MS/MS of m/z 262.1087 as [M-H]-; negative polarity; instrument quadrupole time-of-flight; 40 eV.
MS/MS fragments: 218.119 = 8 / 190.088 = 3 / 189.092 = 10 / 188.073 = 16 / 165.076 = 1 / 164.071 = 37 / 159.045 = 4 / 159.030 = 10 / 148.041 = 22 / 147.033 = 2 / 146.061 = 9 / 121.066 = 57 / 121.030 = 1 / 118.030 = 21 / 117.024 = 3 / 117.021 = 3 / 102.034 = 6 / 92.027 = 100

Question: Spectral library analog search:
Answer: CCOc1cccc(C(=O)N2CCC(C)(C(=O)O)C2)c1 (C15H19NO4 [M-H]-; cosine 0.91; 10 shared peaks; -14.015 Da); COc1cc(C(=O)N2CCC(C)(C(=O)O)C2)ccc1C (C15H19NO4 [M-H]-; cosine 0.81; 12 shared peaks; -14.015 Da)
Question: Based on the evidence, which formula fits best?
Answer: C14H17NO4
Question: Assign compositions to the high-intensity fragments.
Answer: 189.092 C12H13O2-, 188.073 C11H10NO2-, 164.071 C9H10NO2-, 148.041 C8H6NO2-, 146.061 C9H8NO-, 121.066 C8H9O-, 118.030 C7H4NO-, 92.027 C6H4O-
Question: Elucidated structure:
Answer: CCOc1cccc(C(=O)N2CCC(C(=O)O)C2)c1
